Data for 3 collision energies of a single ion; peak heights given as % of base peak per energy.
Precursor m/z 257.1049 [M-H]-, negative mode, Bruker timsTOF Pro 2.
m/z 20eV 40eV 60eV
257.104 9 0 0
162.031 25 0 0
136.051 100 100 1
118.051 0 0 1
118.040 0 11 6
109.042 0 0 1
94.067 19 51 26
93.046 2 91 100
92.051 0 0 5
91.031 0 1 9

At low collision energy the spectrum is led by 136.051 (C6H6N3O-); at high energy, 93.046 (C5H5N2-) takes over.
1. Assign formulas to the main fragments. 162.031 C7H4N3O2-; 136.051 C6H6N3O-; 118.040 C6H4N3-; 94.067 C6H8N-; 93.046 C5H5N2-
2. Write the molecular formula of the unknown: C13H14N4O2
3. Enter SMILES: Cc1cc(C(=O)Nc2cccc(C(N)=O)n2)c(C)[nH]1
